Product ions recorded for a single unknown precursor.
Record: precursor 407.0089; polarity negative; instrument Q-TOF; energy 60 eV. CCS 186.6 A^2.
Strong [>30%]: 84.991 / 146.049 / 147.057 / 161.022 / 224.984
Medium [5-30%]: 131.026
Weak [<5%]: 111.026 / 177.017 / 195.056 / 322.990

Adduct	[M-H]-
Formula	C15H12ClF3N2O4S
Smiles	CC(=O)Nc1ccc(NS(=O)(=O)c2ccc(OC(F)(F)F)cc2)cc1Cl
Name	N-{2-chloro-4-[4-(trifluoromethoxy)benzenesulfonamido]phenyl}acetamide
